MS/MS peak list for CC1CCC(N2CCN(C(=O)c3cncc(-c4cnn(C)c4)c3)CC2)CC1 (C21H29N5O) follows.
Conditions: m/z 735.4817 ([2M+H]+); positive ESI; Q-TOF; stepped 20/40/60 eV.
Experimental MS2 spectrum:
186.067:8[C10H8N3O+] 188.081:2[C10H10N3O+] 272.151:15[C14H18N5O+] 368.246:100[C21H30N5O+]
Collision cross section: 292.1
